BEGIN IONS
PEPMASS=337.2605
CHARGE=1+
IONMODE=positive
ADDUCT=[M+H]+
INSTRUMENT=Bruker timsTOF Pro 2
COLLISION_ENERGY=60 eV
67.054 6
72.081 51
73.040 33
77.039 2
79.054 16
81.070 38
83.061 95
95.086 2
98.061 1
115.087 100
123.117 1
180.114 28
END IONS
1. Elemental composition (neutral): C18H32N4O2
2. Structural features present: alcohol; urea; imidazole
3. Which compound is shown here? 1-(2-cyclohexyl-1-hydroxypropan-2-yl)-3-[2-methyl-3-(2-methyl-1H-imidazol-1-yl)propyl]urea
4. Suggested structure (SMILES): Cc1nccn1CC(C)CNC(=O)NC(C)(CO)C1CCCCC1
